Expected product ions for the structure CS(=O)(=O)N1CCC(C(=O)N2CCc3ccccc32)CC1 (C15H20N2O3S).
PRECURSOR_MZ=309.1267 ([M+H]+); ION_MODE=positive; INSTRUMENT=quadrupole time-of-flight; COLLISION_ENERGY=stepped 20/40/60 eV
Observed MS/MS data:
82.065 87
83.073 52
84.081 520
103.054 22
108.012 165
112.076 68
118.066 119
119.073 111
120.081 630
162.059 999
164.056 63
174.092 56
190.054 307
192.051 22
309.127 279
Collision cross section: 168.1
